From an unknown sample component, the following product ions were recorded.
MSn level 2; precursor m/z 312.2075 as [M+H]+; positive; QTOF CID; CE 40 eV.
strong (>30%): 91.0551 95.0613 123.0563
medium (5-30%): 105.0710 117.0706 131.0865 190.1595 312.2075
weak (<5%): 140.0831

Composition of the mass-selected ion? C19H26N3O+. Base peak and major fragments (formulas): 190.1595 C13H20N+, 140.0831 C6H10N3O+, 131.0865 C10H11+, 123.0563 C6H7N2O+, 117.0706 C9H9+, 105.0710 C8H9+, 95.0613 C5H7N2+, 91.0551 C7H7+. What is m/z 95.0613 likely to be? C5H7N2+. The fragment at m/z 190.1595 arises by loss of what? C6H6N2O. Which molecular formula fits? C19H25N3O. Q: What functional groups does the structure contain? amide; benzene ring; piperidine; pyrazole. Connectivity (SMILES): Cn1cc(CC(=O)N2CCCCC2CCc2ccccc2)cn1. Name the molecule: 2-(1-methyl-1H-pyrazol-4-yl)-1-[2-(2-phenylethyl)piperidin-1-yl]ethan-1-one.
